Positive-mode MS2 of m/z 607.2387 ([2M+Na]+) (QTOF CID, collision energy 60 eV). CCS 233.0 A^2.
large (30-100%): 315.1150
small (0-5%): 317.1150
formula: C15H20N2O2S
